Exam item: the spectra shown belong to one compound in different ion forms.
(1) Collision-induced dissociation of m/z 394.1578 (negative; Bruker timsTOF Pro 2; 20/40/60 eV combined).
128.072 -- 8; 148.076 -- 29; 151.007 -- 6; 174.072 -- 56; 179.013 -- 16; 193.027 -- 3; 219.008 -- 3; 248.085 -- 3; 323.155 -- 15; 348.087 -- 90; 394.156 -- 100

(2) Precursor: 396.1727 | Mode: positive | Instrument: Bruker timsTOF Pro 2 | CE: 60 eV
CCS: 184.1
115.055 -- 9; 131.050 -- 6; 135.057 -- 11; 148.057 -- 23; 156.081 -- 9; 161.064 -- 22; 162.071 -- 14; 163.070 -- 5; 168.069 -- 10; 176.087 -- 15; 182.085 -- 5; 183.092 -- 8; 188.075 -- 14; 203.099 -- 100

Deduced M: 395.1651 from 394.1578 as [M-H]-; 395.1654 from 396.1727 as [M+H]+.
FORMULA	C22H22FN3O3
FRAGMENTS	from the [M+H]+ precursor, 203.099 C12H12FN2+, 188.075 C11H9FN2+, 176.087 C11H11FN+, 161.064 C10H8FN+, 148.057 C9H7FN+
SMILES	Cc1cnn(-c2ccc(C(C)NC(=O)CCc3ccc(C(=O)O)cc3)cc2F)c1
